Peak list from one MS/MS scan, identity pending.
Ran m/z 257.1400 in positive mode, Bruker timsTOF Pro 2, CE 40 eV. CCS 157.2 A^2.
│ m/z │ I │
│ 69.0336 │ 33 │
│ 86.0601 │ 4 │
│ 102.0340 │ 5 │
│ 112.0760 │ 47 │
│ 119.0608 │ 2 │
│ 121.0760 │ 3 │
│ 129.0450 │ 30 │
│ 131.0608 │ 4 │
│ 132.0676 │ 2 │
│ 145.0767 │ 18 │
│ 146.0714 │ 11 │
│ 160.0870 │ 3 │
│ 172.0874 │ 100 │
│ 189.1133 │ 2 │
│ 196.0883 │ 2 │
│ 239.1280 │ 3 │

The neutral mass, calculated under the [M+H]+ assumption, is 257.1400 - 1.0073 = 256.1327 Da.
Formula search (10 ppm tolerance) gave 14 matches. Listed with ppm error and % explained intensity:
C14H16N4O +1.2 ppm, 100%
C11H17FN4O2 -3.2 ppm, 35%
C9H16F4N4 +6.3 ppm, 38%
C7H13FN10 +7.2 ppm, 67%
m/z 239.1280 fits C14H16N4O (as C14H15N4+) and rules out C7H13FN10.
Consensus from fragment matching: C14H16N4O (+1.2 ppm error, RDBE 9).
Major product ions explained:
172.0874 C10H10N3+, loss of C4H7NO
146.0714 C8H8N3+, loss of C6H9NO
129.0450 C8H5N2+, loss of C6H12N2O
112.0760 C6H10NO+, loss of C8H7N3
69.0336 C4H5O+, loss of C10H12N4
Product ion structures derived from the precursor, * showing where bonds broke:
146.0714 *N(*)c1cnc2ccccc2n1
129.0450 *c1cnc2ccccc2n1
112.0760 *CCNC(=O)CC(*)C
69.0336 *C(=O)CC(*)C
Annotation: n1cc(N2CCNC(=O)CC2C)nc2ccccc12, C14H16N4O
